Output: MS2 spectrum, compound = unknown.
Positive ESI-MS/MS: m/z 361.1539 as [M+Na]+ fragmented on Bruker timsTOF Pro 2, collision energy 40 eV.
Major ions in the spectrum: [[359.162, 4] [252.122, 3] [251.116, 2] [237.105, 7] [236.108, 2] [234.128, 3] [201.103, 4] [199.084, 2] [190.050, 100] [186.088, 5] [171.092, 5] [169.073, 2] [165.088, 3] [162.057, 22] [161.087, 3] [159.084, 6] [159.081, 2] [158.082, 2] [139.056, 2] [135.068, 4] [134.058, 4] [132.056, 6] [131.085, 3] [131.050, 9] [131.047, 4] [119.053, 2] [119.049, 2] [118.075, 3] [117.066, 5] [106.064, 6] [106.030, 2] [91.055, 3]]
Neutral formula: C20H22N2O3. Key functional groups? amide; methoxy; nitrile; benzene ring. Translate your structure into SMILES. C(#N)c1ccc(CCC(=O)NC(C)c2cc(OC)ccc2OC)cc1.
